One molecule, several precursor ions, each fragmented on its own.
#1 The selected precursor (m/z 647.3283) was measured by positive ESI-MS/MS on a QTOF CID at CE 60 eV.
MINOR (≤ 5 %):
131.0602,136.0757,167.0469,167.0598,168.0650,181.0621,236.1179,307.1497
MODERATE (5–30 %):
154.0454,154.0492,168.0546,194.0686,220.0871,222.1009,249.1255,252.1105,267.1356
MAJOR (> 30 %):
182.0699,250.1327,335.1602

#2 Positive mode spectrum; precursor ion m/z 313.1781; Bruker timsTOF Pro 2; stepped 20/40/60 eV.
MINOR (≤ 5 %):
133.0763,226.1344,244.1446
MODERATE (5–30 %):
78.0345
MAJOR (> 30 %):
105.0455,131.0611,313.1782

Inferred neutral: 312.1695 from 647.3283 as [2M+Na]+; 312.1708 from 313.1781 as [M+H]+
formula: C16H20N6O
fragments: from the [2M+Na]+ precursor, 335.1602 C16H20N6NaO+, 252.1105 C13H15N3NaO+, 194.0686 C10H9N3Na+, 182.0699 C9H9N3Na+, 168.0546 C10H6N3+
smiles: OC1(Cn2ccnn2)CCCN(Cc2cn3ccccc3n2)C1
